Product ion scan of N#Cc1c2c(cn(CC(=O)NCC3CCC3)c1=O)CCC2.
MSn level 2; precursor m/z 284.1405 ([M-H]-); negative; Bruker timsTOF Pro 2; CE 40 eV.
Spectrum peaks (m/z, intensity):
157.0411 100 C9H5N2O-
158.0489 22 C9H6N2O-
171.0573 12 C10H7N2O-
256.1106 2 C14H14N3O2-
Collision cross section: 168.5
